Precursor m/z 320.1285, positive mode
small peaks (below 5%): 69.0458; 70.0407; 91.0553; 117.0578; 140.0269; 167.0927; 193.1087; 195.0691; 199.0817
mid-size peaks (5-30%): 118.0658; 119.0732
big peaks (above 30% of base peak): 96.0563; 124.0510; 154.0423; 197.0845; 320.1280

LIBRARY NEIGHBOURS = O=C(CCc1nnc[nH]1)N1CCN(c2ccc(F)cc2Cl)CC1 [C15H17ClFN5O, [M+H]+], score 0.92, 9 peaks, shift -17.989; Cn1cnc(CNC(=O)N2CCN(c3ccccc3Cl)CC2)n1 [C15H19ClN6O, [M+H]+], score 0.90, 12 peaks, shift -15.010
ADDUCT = [M+H]+
CANDIDATE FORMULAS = C14H23Cl2N3O (-1.9 ppm), C15H18ClN5O (+3.9 ppm), C13H14FN7O2 (+6.0 ppm); 47 CHNOPSFCl formulas within 10 ppm
FORMULA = C15H18ClN5O
FRAGMENTS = 197.0845 C10H14ClN2+, 124.0510 C5H6N3O+, 96.0563 C4H6N3+
SMILES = O=C(CCc1nnc[nH]1)N1CCN(c2ccccc2Cl)CC1
INSTRUMENT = Bruker timsTOF Pro 2
COLLISION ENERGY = stepped 20/40/60 eV
